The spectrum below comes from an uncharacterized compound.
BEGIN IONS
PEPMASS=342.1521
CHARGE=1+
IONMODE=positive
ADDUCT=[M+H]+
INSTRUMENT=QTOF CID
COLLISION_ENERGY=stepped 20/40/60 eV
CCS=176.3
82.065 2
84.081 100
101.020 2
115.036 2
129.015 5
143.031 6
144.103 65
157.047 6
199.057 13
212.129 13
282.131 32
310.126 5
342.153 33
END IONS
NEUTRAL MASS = 341.1439
PRECURSOR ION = C17H22F2NO4+
FORMULA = C17H21F2NO4
RDBE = 7
SMILES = COC(=O)C1(C)CCCN1C(=O)CCCOc1ccc(F)cc1F
